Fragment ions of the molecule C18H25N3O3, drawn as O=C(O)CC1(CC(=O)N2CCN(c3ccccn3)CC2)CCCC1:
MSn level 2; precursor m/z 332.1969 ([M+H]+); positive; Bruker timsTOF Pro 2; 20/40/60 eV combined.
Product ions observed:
81.070 58 C6H9+
95.086 23 C7H11+
109.065 18 C7H9O+
121.076 87 C7H9N2+
147.092 67 C9H11N2+
164.119 84 C9H14N3+
314.187 100 C18H24N3O2+
332.197 93 C18H26N3O3+
CCS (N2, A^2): 174.9
